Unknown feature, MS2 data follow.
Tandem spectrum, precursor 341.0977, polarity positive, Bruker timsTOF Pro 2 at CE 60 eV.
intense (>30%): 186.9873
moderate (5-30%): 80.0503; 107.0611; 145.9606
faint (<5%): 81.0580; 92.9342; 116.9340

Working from [M+H]+: M = 341.0977 - 1.0073 = 340.0904 Da.
Allowing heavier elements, C14H21BrN4O fits at +1.6 ppm (RDBE 6).
Fragment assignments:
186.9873 C6H8BrN2+, loss of C8H14N2O
107.0611 C6H7N2+, loss of C8H15BrN2O
80.0503 C5H6N+, loss of C9H16BrN3O
What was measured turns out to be Cc1nn(C)c(CN2CCCC3C(=O)N(C)CC32)c1Br, i.e. C14H21BrN4O.
